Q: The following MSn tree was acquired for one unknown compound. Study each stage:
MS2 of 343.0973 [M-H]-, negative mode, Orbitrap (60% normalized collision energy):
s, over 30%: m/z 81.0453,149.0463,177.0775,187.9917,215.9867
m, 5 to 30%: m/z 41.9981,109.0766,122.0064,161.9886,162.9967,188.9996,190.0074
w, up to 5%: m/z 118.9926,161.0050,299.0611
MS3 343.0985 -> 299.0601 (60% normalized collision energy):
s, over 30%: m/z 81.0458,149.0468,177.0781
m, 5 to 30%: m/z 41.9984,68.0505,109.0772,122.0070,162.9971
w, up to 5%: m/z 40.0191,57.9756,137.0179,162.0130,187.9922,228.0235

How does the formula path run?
C15H15N6O2S- -(CH4N2)-> C14H11N4O2S-
Question: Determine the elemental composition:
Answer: C15H16N6O2S
Question: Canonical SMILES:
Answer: CCn1nc(C)cc1C(=O)Nc1nc(-c2c[nH]c(C(N)=O)c2)cs1
